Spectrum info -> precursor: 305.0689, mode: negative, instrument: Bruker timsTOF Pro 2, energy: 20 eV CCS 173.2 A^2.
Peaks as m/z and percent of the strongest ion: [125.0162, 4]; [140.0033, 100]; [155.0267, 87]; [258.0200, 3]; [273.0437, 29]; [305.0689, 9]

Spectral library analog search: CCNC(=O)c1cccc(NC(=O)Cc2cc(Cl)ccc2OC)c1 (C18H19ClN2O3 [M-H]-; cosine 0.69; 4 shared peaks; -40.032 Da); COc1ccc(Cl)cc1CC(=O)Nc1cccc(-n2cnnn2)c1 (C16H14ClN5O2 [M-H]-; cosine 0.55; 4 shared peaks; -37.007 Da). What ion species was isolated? [M-H]-. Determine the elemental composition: C15H15ClN2O3. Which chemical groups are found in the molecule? amide; methoxy; benzene ring; pyridine; aryl chloride. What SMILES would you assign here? COc1ccc(NC(=O)Cc2cc(Cl)ccc2OC)cn1.
